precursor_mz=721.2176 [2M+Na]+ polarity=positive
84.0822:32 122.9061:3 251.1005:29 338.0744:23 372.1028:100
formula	C18H20FNO3S
smiles	CS(=O)(=O)C1CCC(NC(=O)c2ccc(F)c3ccccc23)CC1
instrument	Bruker timsTOF Pro 2
collision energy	60 eV
ccs	251.1
